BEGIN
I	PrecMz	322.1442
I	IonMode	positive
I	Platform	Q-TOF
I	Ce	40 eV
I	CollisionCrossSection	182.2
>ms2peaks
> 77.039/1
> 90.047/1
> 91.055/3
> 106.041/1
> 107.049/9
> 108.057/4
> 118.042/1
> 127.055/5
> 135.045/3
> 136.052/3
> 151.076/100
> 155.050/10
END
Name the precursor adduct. [M+H]+. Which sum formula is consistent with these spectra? C20H19NO3. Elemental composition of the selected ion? C20H20NO3+. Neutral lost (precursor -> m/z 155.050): C9H13NO2. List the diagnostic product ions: 107.049 = hydroxybenzyl, 91.055 = benzyl/tropylium. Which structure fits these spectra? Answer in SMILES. COc1ccc(CNC(=O)c2ccc3ccccc3c2)cc1OC.
